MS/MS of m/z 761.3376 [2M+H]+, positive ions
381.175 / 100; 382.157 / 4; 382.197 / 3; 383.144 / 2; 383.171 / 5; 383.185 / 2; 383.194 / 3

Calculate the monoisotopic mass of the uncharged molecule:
380.1671
What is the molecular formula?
C21H24N4OS
Which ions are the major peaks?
381.175 C21H25N4OS+
MS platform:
Bruker timsTOF Pro 2
Collision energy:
20 eV
CCS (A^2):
280.2
